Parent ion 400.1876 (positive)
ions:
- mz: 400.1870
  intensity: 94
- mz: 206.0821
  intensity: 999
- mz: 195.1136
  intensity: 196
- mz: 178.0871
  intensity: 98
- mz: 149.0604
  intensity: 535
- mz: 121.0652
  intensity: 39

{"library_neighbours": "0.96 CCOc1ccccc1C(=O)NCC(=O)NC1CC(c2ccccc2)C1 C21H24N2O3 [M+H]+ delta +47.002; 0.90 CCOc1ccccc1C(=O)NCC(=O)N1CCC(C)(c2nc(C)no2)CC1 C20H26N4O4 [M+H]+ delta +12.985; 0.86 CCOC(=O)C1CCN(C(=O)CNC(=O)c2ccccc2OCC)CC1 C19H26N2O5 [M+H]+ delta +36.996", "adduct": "[M+H]+", "formula": "C21H25N3O5", "precursor_ion": "C21H26N3O5+", "fragments": "206.0821 C11H12NO3+, 195.1136 C10H15N2O2+, 178.0871 C10H12NO2+, 149.0604 C9H9O2+, 121.0652 C8H9O+", "smiles": "CCOc1ccccc1C(=O)NCC(=O)NC1CCN(C(=O)c2ccco2)CC1", "instrument": "Bruker timsTOF Pro 2", "collision_energy": "20 eV", "ccs": "192.6"}
